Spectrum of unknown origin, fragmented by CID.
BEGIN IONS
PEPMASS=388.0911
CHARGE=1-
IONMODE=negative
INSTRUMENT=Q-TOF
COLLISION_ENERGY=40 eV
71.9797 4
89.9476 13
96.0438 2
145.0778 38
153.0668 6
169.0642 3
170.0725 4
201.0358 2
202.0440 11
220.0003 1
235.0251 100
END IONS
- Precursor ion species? [M-H]-
- Formula: C17H19N5O2S2
- Please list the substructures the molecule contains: aniline nitrogen; thioether; benzene ring; pyrimidine
- Compound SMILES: Cc1cccc(Nc2nnc(SCc3cc(=O)n(C)c(=O)n3C)s2)c1C
